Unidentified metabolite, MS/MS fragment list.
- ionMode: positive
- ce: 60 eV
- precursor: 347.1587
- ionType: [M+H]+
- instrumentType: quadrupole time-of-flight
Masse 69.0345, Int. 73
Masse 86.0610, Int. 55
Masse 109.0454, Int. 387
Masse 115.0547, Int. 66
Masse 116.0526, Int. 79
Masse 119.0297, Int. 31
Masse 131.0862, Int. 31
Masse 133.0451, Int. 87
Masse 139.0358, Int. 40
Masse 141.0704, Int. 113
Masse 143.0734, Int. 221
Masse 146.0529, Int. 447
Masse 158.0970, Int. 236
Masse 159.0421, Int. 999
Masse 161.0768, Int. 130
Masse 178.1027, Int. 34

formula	C16H21F3N2O3
name	3-(4-hydroxyoxolan-3-yl)-1-{3-[2-(trifluoromethyl)phenyl]butan-2-yl}urea
smiles	CC(NC(=O)NC1COCC1O)C(C)c1ccccc1C(F)(F)F
